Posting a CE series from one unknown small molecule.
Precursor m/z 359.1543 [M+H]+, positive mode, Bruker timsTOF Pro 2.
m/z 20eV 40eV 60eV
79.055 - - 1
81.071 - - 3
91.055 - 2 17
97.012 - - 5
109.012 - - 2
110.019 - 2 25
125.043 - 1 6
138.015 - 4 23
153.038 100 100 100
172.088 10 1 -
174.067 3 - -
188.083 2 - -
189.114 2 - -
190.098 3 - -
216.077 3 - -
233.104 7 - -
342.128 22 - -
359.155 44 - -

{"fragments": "342.128 C18H20N3O2S+, 153.038 C8H9OS+, 110.019 C6H6S+", "formula": "C18H22N4O2S", "smiles": "CCc1sc(C(=O)N2CCN(c3ncccc3C(N)=O)CC2)cc1C"}
